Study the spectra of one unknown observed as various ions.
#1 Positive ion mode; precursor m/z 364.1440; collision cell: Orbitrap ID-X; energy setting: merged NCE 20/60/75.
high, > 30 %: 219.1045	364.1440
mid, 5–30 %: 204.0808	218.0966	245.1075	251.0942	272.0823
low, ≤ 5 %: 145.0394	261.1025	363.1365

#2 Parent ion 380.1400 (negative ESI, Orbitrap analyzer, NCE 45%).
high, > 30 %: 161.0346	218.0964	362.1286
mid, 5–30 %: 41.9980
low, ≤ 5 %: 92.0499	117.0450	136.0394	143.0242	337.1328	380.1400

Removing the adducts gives 381.1473 from 364.1440 as [M+H-H2O]+, 381.1473 from 380.1400 as [M-H]-.
Q: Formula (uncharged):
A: C24H19N3O2
Q: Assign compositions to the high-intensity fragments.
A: from the [M-H]- precursor, 362.1286 C24H16N3O-; 218.0964 C16H12N-; 161.0346 C8H5N2O2-; 41.9980 CNO-
Q: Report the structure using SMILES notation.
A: Cc1ccc(-c2cc(C(=O)Nc3ccccc3C(N)=O)c3ccccc3n2)cc1
Q: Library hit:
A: N-(2-carbamoylphenyl)-2-(4-methylphenyl)quinoline-4-carboxamide
